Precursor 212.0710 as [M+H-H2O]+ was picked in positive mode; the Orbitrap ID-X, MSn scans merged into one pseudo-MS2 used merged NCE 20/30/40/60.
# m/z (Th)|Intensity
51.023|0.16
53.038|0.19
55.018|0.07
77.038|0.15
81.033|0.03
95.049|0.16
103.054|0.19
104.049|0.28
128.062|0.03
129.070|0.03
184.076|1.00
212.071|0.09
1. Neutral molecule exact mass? 229.0739
2. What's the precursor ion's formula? C13H10NO2+
3. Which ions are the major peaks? 184.076 C12H10NO+; 77.038 C6H5+
4. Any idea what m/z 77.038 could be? C6H5+
5. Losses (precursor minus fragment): CO (carbon monoxide) to 184.076
6. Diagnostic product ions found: 77.038 = phenyl
7. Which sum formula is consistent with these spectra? C13H11NO3
8. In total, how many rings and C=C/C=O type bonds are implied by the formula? 9
9. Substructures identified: carboxylic acid, benzene ring
10. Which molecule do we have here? 5-CYCLOPROPYL-2-PHENYL-1,3-OXAZOLE-4-CARBOXYLIC ACID
11. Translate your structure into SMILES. n1c(-c2ccccc2)oc(C2CC2)c1C(=O)O
